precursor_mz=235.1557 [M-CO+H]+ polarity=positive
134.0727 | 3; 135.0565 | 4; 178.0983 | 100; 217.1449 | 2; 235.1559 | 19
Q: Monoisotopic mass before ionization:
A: 262.1430
Q: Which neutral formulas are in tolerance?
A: C13H18N4O2 (+1.4 ppm), C11H23N2O3P (-4.9 ppm), C12H23ClN2O2 (-5.6 ppm), C8H18F4N4O (+6.3 ppm); 8 CHNOPSFCl formulas within 10 ppm
Q: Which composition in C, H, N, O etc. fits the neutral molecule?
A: C13H18N4O2
Q: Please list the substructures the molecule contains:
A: amide, lactam, piperazine, pyrazole
Q: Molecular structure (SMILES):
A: CC1(C)C(=O)NCCN1C(=O)c1n[nH]c2c1CCC2
Q: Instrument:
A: Bruker timsTOF Pro 2
Q: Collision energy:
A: 20 eV
Q: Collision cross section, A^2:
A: 156.2
